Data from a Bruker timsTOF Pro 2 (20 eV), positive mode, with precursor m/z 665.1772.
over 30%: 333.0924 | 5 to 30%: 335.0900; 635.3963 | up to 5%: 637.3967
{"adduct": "[2M+H]+", "formula": "C16H14ClFN4O", "precursor_ion": "C32H29Cl2F2N8O2+", "rdbe": "11"}
